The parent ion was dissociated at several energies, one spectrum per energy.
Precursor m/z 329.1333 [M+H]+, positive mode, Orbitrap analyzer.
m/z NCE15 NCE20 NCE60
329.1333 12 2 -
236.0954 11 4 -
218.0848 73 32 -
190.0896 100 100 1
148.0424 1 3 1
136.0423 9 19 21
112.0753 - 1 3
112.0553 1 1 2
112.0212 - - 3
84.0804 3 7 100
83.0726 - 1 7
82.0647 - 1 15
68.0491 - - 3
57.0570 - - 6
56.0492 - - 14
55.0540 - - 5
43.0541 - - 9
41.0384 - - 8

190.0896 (C8H16NO2S+) rules the low-energy spectrum, and 84.0804 (C5H10N+) rules the high-energy one.
Formula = C15H21FN2O3S
Smiles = CCCS(=O)(=O)N1CCC(C(=O)Nc2ccccc2F)CC1
Name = N-(2-fluorophenyl)-1-(propylsulfonyl)-4-piperidinecarboxamide
